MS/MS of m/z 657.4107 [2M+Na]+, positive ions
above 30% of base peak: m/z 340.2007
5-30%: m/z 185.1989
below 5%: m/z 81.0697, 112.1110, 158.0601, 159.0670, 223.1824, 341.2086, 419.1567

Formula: C18H27N3O2
Fragments: 340.2007 C18H27N3NaO2+; 81.0697 C6H9+
Smiles: O=C(CN1CCC(Oc2cccnc2)C1)NCC1CCCCC1
Instrument: Bruker timsTOF Pro 2
Collision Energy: 60 eV
Ccs: 258.3
